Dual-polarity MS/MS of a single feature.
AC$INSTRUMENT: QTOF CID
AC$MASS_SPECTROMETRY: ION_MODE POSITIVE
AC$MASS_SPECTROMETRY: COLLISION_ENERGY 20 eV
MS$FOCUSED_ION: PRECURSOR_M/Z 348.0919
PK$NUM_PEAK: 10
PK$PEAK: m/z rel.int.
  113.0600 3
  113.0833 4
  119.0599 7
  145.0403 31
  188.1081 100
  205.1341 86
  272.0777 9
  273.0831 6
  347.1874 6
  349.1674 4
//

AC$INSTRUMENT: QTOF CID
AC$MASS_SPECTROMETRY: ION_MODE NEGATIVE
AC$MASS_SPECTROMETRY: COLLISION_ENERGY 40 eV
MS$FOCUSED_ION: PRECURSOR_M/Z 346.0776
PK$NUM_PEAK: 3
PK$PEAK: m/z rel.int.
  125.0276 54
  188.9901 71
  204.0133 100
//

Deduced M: 347.0846 from 348.0919 as [M+H]+, 347.0849 from 346.0776 as [M-H]-.
FORMULA: C14H18FNO6S
FRAGMENTS: from the [M-H]- precursor, 204.0133 C7H7FNO3S-; 188.9901 C6H4FNO3S-
SMILES: COc1ccc(S(=O)(=O)NCC2(C(=O)O)CCOCC2)cc1F
NAME: 4-[(3-fluoro-4-methoxybenzenesulfonamido)methyl]oxane-4-carboxylic acid
